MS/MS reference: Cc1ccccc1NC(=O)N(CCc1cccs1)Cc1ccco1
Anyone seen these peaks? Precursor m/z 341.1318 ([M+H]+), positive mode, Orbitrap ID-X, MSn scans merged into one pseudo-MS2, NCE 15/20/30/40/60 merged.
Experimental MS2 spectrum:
mz,intensity
44.9793,6
53.0384,10
67.0541,7
81.0332,88
110.0598,15
111.0261,100
123.0261,4
140.0527,66
163.0865,5
166.0321,5
175.0867,5
191.0525,5
208.0793,5
243.1130,3
273.1059,75
341.1320,32
